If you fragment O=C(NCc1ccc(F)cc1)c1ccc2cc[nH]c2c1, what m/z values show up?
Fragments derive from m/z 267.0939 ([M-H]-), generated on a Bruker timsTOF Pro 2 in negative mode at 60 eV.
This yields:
114.0357 | 100.0
115.0431 | 61.9 = C8H5N-
116.0509 | 86.2 = C8H6N-
141.0465 | 24.4
